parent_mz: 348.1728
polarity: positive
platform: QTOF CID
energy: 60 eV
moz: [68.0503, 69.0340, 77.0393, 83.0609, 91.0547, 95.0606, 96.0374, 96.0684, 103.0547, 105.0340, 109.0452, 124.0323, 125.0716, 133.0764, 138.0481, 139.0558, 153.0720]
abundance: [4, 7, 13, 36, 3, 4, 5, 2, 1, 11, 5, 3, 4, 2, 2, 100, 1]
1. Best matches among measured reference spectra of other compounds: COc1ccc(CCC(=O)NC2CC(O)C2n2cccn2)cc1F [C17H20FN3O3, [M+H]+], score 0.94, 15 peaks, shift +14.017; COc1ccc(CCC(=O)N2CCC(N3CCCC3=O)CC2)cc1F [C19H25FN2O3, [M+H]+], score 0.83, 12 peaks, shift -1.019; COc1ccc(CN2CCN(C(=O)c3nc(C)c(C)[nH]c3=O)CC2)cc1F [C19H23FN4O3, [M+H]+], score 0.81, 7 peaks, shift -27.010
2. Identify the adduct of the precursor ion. [M+H]+
3. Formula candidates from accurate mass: C20H26ClNO2 (+0.9 ppm), C11H22FN9OS (+0.9 ppm), C18H22FN3O3 (+2.9 ppm), C13H22F5N3O2 (+6.6 ppm); 52 CHNOPSFCl formulas within 10 ppm
4. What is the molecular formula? C18H22FN3O3
5. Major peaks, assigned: 139.0558 C8H8FO+; 109.0452 C7H6F+; 105.0340 C7H5O+; 83.0609 C4H7N2+; 69.0340 C4H5O+
6. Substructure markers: 109.0452 = fluorobenzyl; 91.0547 = benzyl/tropylium
7. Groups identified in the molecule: amide, alcohol, methoxy, benzene ring, pyrazole, aryl fluoride
8. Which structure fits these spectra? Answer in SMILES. COc1ccc(CCC(=O)NC2CC(O)C2n2cc(C)cn2)cc1F
